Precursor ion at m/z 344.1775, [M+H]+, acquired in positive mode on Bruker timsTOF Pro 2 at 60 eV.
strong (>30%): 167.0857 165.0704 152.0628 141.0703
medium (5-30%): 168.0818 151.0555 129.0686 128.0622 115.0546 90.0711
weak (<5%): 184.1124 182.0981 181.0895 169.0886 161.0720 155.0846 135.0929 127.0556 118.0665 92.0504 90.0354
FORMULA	C19H22FN3O2
SMILES	CC(NC(=O)NC1CC1c1ccc2ccccc2c1)C(=O)NCCF
